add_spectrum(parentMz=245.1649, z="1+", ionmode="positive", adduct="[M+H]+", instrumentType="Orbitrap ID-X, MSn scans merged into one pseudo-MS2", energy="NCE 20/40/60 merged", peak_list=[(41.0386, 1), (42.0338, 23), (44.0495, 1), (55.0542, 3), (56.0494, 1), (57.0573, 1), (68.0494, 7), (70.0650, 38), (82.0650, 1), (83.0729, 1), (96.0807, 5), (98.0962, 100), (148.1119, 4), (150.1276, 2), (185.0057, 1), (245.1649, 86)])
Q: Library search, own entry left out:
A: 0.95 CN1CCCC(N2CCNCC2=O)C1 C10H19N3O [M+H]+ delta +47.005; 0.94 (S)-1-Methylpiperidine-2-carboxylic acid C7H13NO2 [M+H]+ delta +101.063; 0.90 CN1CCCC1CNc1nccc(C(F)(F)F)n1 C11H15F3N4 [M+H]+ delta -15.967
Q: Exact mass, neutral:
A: 244.1576
Q: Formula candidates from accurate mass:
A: C15H20N2O (+0.2 ppm), C12H21FN2O2 (-4.4 ppm)
Q: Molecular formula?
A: C15H20N2O
Q: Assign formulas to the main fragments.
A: 98.0962 C6H12N+, 96.0807 C6H10N+, 70.0650 C4H8N+, 68.0494 C4H6N+, 42.0338 C2H4N+
Q: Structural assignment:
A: O=c1cccc2n1CC1CC2CN2CCCCC12
Q: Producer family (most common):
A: Fabaceae
